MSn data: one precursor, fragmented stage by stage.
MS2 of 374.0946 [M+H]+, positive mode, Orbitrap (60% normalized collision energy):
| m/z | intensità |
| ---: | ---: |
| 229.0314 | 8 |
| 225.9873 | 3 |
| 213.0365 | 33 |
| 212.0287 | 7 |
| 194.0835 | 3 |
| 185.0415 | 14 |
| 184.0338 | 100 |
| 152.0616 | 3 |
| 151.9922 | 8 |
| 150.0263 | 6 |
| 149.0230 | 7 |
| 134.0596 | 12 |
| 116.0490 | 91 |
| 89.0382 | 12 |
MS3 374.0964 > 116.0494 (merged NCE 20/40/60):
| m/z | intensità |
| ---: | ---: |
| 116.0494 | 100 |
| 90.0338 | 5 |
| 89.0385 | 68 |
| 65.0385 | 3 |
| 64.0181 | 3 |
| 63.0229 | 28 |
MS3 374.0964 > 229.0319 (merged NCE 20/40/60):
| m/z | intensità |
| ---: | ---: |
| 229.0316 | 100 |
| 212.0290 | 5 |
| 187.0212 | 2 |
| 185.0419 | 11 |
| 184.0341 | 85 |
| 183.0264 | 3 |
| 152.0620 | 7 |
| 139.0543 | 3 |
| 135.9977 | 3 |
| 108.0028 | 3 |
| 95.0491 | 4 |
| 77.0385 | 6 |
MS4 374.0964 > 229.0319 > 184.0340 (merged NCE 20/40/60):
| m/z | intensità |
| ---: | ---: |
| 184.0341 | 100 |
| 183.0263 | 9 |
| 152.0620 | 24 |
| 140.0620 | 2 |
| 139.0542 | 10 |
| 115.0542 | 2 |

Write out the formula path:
C21H16N3O2S+ -(C13H10N2O2S)-> C8H6N+
C21H16N3O2S+ -(C8H7N3)-> C13H9O2S+ -(CHO2)-> C12H8S+
{"formula": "C21H15N3O2S", "smiles": "N#Cc1ccccc1CN1N=C(c2ccccc2)c2ccccc2S1(=O)=O"}
